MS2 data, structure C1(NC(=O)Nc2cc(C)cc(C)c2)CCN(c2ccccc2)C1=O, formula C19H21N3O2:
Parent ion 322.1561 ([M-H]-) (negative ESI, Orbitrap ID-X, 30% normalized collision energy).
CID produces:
DOMINANT [> 30 %]: [120.0811 [C8H10N-], 201.0660 [C11H9N2O2-]]
INTERMEDIATE [5–30 %]: [145.0762 [C9H9N2-], 322.1548 [C19H20N3O2-], 41.9980 [CNO-], 173.1080 [C11H13N2-]]
